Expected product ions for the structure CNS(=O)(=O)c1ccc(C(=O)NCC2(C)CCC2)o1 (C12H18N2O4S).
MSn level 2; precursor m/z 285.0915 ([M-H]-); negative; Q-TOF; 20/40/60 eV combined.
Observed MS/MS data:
#1 63.963 (5) <O2S->
#2 81.022 (23) <C4H3NO->
#3 96.045 (30) <C5H6NO->
#4 112.041 (6) <C5H6NO2->
#5 132.012 (6) <C4H6NO2S->
#6 144.984 (16) <C4H3NO3S->
#7 160.008 (59) <C5H6NO3S->
#8 164.071 (13) <C9H10NO2->
#9 190.086 (4)
#10 192.104 (9) <C11H14NO2->
#11 206.106 (43)
#12 285.091 (100) <C12H17N2O4S->
CCS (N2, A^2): 173.5
